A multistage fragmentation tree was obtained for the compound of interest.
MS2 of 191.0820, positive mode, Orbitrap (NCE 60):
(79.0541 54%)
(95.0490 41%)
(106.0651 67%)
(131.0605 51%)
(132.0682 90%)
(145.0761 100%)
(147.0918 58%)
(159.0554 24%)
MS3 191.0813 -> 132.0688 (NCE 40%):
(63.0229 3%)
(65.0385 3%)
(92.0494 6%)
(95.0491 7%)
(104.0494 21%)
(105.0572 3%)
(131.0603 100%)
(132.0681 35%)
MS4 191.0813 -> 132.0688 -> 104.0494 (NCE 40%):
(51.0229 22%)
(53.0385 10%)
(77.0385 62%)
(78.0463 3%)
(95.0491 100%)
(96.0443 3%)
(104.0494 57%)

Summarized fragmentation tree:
C10H11N2O2+ -(C2H3O2)-> C8H8N2+ -(CH2N)-> C7H6N+
- Give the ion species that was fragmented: [M+H]+
- Predicted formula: C10H10N2O2
- Tentative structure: Cc1nc2ccc(C(=O)O)cc2n1C
